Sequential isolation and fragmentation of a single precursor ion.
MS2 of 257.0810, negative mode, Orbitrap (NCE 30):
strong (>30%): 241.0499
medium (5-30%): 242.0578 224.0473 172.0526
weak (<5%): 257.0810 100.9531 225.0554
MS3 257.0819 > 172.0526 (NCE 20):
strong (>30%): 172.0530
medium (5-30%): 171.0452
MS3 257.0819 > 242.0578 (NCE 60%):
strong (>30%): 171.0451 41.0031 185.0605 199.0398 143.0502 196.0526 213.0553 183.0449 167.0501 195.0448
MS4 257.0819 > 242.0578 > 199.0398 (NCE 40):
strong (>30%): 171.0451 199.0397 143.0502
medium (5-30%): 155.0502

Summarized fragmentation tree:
C15H13O4- -(CH3)-> C14H10O4- -(C2H3O)-> C12H7O3-
ADDUCT	[M-H]-
FORMULA	C15H14O4
CLASS	Phenylpropanoids and polyketides / Stilbenes
NP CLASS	Shikimates and Phenylpropanoids > Stilbenoids
SMILES	COc1ccc(C=Cc2cc(O)cc(O)c2)cc1O
NAME	Rhapontigenin
REPORTED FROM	Rheum rhaponticum, Rheum rhabarbarum and others
